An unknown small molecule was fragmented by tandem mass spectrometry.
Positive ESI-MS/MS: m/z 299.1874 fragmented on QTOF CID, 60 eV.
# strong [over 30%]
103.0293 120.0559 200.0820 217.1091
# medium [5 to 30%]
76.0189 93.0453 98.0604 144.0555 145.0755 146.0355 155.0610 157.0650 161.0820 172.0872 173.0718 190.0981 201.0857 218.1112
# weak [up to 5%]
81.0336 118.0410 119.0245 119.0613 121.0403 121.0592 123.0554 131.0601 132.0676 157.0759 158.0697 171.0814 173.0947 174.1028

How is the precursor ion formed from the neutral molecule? [M+H]+. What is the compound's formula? C17H22N4O. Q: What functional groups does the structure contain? aniline nitrogen; pyridine; pyrimidine. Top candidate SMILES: c1(-c2ccc(NC3CCCCC3)nc2)nc(C)c(C)c(=O)[nH]1. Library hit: 2-[6-(cyclohexylamino)pyridin-3-yl]-5,6-dimethyl-3,4-dihydropyrimidin-4-one.
